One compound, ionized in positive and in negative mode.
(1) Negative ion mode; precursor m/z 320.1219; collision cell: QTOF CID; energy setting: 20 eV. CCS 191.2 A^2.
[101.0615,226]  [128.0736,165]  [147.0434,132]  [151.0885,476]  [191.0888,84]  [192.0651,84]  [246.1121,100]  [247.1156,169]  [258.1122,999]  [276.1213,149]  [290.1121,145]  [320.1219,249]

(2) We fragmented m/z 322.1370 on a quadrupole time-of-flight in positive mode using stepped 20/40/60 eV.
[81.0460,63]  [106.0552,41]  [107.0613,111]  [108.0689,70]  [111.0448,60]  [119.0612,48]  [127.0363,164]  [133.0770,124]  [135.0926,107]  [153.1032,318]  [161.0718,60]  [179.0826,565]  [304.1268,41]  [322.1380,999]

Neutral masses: 321.1292 from 320.1219 as [M-H]-; 321.1297 from 322.1370 as [M+H]+.
State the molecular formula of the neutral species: C16H17F2N3O2. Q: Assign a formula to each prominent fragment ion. from the [M-H]- precursor, 290.1121 C15H14F2N3O-; 192.0651 C11H8F2N-; 128.0736 C6H10NO2-; 101.0615 C5H9O2-. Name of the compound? (2R,3R)-N-[(2,5-difluorophenyl)methyl]-2-(1H-imidazol-2-yl)oxane-3-carboxamide. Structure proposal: O=C(NCc1cc(F)ccc1F)C1CCCOC1c1ncc[nH]1.
